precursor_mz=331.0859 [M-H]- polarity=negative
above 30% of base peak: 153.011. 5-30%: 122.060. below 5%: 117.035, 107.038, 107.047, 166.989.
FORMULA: C17H17ClN2O3
PRECURSOR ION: C17H16ClN2O3-
FRAGMENTS: 153.011 C8H6ClO-, 122.060 C7H8NO-, 117.035 C8H5O-
GROUPS: amide, methoxy, benzene ring, pyridine, aryl chloride
SMILES: COc1cc(CCNC(=O)C2COc3ccc(Cl)cc32)ccn1
NAME: 5-chloro-N-[2-(2-methoxypyridin-4-yl)ethyl]-2,3-dihydro-1-benzofuran-3-carboxamide
INSTRUMENT: Bruker timsTOF Pro 2
COLLISION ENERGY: 40 eV
CCS: 180.4
